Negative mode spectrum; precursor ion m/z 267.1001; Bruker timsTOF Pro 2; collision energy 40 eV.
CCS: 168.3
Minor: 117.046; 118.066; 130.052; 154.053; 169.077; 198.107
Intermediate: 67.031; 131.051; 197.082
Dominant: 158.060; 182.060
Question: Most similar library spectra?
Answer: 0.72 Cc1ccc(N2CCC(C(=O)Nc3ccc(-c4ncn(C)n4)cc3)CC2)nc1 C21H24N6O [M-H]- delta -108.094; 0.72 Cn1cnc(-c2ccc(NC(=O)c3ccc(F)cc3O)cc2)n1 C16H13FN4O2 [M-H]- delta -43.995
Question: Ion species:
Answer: [M-H]-
Question: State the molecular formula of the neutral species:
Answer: C13H12N6O
Question: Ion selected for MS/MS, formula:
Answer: C13H11N6O-
Question: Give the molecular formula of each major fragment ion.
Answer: 67.031 C3H3N2-
Question: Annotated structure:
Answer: Cn1cnc(-c2ccc(NC(=O)c3cc[nH]n3)cc2)n1
